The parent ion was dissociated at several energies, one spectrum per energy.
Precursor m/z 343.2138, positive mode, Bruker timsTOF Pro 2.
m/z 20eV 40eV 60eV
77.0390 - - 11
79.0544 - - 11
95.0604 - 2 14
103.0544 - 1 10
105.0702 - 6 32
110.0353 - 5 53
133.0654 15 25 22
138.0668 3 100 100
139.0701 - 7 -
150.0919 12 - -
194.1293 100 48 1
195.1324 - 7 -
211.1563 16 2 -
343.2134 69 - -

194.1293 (C10H16N3O+) dominates at low energy and 138.0668 (C6H8N3O+) at high energy.
ADDUCT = [M+H]+
FORMULA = C19H26N4O2
SMILES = c1cccc2c1C(NC(=O)Nc1cnn(CC(C)C)c1CC)C(O)C2
